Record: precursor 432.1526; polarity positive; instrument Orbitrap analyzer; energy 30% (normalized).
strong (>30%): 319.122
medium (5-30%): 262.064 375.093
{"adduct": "[M+H]+", "candidate_formulas": "C20H25N5O2S2 (+0.8 ppm), C18H29Cl2F2NO4 (+2.7 ppm), C11H22F5N5O7 (+3.2 ppm), C10H23F5N7O4P (-3.7 ppm), C21H26N3O3PS (+4.8 ppm); 91 CHNOPSFCl formulas within 5 ppm", "formula": "C20H25N5O2S2", "fragments": "375.093 C17H19N4O2S2+, 319.122 C15H19N4O2S+, 262.064 C12H12N3O2S+", "smiles": "O=C(CSc1ccc(N2CCCC(C(=O)NC3CC3)C2)nn1)NCc1cccs1", "name": "N-CYCLOPROPYL-1-{6-[({[(THIOPHEN-2-YL)METHYL]CARBAMOYL}METHYL)SULFANYL]PYRIDAZIN-3-YL}PIPERIDINE-3-CARBOXAMIDE"}
